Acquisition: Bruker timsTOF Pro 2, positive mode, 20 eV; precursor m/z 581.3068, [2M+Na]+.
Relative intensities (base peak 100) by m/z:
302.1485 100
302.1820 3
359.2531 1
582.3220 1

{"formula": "C14H21N3O3"}
